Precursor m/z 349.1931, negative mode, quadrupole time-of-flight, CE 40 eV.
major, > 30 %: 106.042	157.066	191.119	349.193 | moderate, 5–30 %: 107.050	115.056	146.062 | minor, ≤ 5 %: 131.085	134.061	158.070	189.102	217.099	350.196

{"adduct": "[M-H]-", "candidate_formulas": "C21H31ClO2 (-2.5 ppm), C22H26N2O2 (+2.7 ppm), C12H24F2N8O2 (+3.8 ppm), C18H32ClFO3 (-5.8 ppm); 32 CHNOPSFCl formulas within 10 ppm", "formula": "C22H26N2O2", "fragments": "191.119 C11H15N2O-, 157.066 C11H9O-, 106.042 C7H6O-", "name": "3-({4-[1-(2-methylphenyl)cyclopropanecarbonyl]piperazin-1-yl}methyl)phenol", "smiles": "Cc1ccccc1C1(C(=O)N2CCN(Cc3cccc(O)c3)CC2)CC1"}
